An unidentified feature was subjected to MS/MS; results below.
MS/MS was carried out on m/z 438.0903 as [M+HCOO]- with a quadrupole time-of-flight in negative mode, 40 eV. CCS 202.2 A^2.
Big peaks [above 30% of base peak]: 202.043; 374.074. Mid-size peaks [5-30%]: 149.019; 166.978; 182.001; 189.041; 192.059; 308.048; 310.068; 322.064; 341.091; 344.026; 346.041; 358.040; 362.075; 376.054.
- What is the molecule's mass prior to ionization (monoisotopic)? 393.0914
- Peak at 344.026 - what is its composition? C16H11ClN3O2S-
- If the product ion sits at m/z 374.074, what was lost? CH4O3
- Top-ranked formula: C18H20ClN3O3S
- Can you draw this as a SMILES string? COc1cc(CNc2cc(-c3cccs3)nn2CCO)cc(Cl)c1OC
